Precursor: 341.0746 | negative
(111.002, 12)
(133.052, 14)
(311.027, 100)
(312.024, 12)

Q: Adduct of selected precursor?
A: [M-H]-
Q: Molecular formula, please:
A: C13H18N4O3S2
Q: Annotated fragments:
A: 311.027 C11H11N4O3S2-, 111.002 C4H3N2S-
Q: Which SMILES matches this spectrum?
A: Cc1nc(S(=O)(=O)Nc2ccc(N=S(C)(C)=O)cc2)cn1C
Q: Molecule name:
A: N-(4-{[dimethyl(oxo)-lambda6-sulfanylidene]amino}phenyl)-1,2-dimethyl-1H-imidazole-4-sulfonamide
Q: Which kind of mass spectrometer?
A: Bruker timsTOF Pro 2
Q: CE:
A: 40 eV
Q: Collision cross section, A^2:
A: 193.3
